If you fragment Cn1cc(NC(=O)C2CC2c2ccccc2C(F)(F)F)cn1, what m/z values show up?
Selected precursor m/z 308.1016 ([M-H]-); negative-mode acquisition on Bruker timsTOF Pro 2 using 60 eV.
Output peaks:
81.0334:30 108.0227:26 123.0224:115[C10H3-] 125.0388:999[C10H5-] 143.0287:140[C10H4F-] 145.0282:115[C7H4F3-] 145.0462:31[C10H6F-] 163.0357:84[C10H5F2-] 171.0239:133 183.0276:24 183.0403:23 205.0613:35 206.0507:21 211.0363:57
